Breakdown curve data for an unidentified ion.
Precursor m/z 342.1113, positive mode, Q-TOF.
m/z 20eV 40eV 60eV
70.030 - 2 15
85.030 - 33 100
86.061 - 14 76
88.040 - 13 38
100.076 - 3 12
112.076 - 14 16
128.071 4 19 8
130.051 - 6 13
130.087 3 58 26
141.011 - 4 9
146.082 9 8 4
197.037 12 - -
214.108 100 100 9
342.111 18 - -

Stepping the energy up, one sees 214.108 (C10H16NO4+) lose its lead to 85.030 (C4H5O2+).
Adduct	[M+H]+
Fragments	214.108 C10H16NO4+; 197.037 C10H10ClO2+; 130.087 C6H12NO2+; 130.051 C5H8NO3+; 128.071 C6H10NO2+; 112.076 C6H10NO+; 100.076 C5H10NO+; 88.040 C3H6NO2+
Formula	C16H20ClNO5
Smiles	O=C(O)CC1CN(C(=O)CCCOc2ccccc2Cl)CCO1
